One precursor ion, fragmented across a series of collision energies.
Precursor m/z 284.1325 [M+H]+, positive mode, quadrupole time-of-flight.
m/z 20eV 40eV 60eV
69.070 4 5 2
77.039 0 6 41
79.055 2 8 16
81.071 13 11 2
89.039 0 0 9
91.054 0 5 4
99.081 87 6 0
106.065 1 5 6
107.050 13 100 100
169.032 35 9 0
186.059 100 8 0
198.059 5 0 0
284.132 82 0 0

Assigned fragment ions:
186.059 C8H12NO2S+, 169.032 C8H9O2S+, 99.081 C6H11O+, 81.071 C6H9+, 79.055 C6H7+, 77.039 C6H5+
Assigned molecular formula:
C14H21NO3S
Structure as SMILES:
CC1COCCC1NCc1ccc(S(C)(=O)=O)cc1
Identified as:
N-[(4-methanesulfonylphenyl)methyl]-3-methyloxan-4-amine
